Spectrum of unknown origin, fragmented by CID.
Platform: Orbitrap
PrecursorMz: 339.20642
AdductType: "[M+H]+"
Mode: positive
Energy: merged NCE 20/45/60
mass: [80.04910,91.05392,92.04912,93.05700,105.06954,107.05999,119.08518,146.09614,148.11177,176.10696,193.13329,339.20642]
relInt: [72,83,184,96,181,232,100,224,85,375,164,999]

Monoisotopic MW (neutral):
338.1994
Composition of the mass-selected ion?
C21H27N2O2+
Motif-indicating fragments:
91.05392 = benzyl/tropylium
Candidate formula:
C21H26N2O2
SMILES:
Cc1ccccc1CCC(=O)NC(c1cccnc1)C1CCOCC1
